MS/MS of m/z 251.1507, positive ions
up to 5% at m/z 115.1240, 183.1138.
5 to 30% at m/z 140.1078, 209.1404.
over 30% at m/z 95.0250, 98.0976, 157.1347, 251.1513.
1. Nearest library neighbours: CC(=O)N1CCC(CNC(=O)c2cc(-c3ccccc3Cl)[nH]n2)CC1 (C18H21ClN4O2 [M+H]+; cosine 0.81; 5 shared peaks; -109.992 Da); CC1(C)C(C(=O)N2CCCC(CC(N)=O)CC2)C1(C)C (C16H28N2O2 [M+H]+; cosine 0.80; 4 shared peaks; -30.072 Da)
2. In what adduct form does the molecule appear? [M+H]+
3. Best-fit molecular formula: C12H18N4O2
4. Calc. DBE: 6
5. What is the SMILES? CC(=O)N1CCC(CNC(=O)c2cn[nH]c2)CC1
6. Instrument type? Bruker timsTOF Pro 2
7. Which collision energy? stepped 20/40/60 eV
8. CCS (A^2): 156.6
